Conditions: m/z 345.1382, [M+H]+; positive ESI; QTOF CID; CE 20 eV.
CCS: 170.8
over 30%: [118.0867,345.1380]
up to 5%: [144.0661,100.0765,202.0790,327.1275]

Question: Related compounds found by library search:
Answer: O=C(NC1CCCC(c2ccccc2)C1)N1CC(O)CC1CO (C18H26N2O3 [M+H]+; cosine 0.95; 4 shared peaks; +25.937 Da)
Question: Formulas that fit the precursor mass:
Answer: C16H22ClFN2O3 (+1.8 ppm), C18H21N2O3P (+5.7 ppm), C13H20N4O7 (-6.6 ppm), C9H21FN6O5S (+9.0 ppm); 72 CHNOPSFCl formulas within 10 ppm
Question: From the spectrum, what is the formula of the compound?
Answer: C16H22ClFN2O3
Question: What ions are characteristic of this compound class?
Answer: 100.0765 = methylene-morpholinium
Question: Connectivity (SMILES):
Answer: CC(C)(CNC(=O)N1CCOC(CO)C1)c1ccc(F)cc1Cl
Question: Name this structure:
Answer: N-[2-(2-chloro-4-fluorophenyl)-2-methylpropyl]-2-(hydroxymethyl)morpholine-4-carboxamide
